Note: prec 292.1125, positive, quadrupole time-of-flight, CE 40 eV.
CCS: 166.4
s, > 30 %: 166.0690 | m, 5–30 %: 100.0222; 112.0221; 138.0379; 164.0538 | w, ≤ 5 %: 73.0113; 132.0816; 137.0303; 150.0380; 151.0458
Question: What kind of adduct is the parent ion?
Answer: [M+H]+
Question: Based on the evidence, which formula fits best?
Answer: C14H17N3O2S
Question: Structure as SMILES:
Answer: Cc1cc(C(=O)NC2(c3nc(C)cs3)CCCC2)on1
